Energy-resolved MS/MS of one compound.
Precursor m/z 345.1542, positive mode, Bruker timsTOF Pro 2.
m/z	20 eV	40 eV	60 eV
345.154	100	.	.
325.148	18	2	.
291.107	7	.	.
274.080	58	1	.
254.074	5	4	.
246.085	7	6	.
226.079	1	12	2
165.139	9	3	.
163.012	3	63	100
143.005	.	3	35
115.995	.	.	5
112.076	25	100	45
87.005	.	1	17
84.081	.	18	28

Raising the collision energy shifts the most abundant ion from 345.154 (C15H20F3N4O2+) to 163.012 (C5H2F3N2O+).
Question: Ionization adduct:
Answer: [M+H]+
Question: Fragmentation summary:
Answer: 325.148 C15H19F2N4O2+; 274.080 C11H11F3N3O2+; 163.012 C5H2F3N2O+; 143.005 C5HF2N2O+; 112.076 C6H10NO+; 84.081 C5H10N+
Question: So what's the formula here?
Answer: C15H19F3N4O2
Question: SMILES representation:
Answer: O=C(NCC1CC1)C1CCCN(C(=O)c2[nH]ncc2C(F)(F)F)C1
